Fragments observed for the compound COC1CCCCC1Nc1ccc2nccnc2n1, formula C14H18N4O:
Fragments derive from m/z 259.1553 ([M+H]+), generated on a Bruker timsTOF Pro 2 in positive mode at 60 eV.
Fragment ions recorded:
130.0401, 100%
147.0667, 38%
79.0546, 33%
103.0296, 31%
81.0702, 21%
77.0390, 17%
171.0669, 16%
158.0715, 14%
79.0295, 14%
159.0685, 10%
185.0823, 9%
145.0640, 9%
184.0741, 6%
132.0559, 5%
169.0634, 5%
146.0697, 4%
144.0562, 4%
183.0675, 4%
105.0448, 3%
